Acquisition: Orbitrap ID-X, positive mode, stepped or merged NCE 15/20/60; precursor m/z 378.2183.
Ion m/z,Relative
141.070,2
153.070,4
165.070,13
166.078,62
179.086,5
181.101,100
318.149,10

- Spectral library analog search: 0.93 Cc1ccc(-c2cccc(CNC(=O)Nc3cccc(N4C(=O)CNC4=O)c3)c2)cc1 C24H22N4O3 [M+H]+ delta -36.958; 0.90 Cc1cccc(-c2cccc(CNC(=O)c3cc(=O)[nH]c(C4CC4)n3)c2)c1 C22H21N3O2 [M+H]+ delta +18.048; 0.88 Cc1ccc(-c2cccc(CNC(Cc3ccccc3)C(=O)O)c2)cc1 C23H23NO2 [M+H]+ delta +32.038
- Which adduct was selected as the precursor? [M+H]+
- Neutral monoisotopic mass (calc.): 377.2103
- Formula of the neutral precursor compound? C23H27N3O2
- Which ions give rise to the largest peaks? 181.101 C14H13+, 166.078 C13H10+, 165.070 C13H9+
- Enter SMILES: c1ccc(COc2ccc(CNCCN)c(OC)n2)c(C)c1-c1ccccc1
